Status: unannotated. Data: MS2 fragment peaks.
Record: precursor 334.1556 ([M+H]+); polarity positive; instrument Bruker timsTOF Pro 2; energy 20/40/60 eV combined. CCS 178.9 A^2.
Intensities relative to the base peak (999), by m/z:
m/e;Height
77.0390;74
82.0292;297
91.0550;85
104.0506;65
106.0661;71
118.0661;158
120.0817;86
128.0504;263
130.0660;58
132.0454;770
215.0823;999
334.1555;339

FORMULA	C20H19N3O2
SMILES	Cc1cc(C(=O)Nc2ccccc2CN2CCc3ccccc32)on1
